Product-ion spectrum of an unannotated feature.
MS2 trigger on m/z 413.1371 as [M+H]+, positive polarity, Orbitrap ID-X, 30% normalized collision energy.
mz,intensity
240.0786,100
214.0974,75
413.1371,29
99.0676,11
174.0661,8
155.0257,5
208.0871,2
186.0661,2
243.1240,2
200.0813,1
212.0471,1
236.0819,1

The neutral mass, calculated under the [M+H]+ assumption, is 413.1371 - 1.0073 = 412.1298 Da.
Within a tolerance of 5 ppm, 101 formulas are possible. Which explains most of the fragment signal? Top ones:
C20H21N4O4P -0.5 ppm, 100%
C19H17FN6O4 +0.7 ppm, 100%
C21H21ClN4O3 -1.0 ppm, 100%
C17H19F3N6OS +1.2 ppm, 100%
While C21H21ClN4O3 and C20H21N4O4P explain an equal share of the peaks, the assignment goes to C21H21ClN4O3 (-1.0 ppm, RDBE 13).
Consistent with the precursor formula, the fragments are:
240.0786 C12H15ClNO2+, loss of C9H7N3O
214.0974 C12H12N3O+, loss of C9H10ClNO2
174.0661 C9H8N3O+, loss of C12H14ClNO2
155.0257 C8H8ClO+, loss of C13H14N4O2
99.0676 C5H9NO+, loss of C16H13ClN3O2
Matched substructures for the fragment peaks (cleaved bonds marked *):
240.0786 *CCCNC(=O)COc1ccc(Cl)c(C)c1
214.0974 *CCCn1nc(-c2ccncc2)ccc1=O
174.0661 *n1nc(-c2ccncc2)ccc1=O
155.0257 *COc1ccc(Cl)c(C)c1
Match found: C21H21ClN4O3 / Cc1cc(OCC(=O)NCCCn2nc(-c3ccncc3)ccc2=O)ccc1Cl
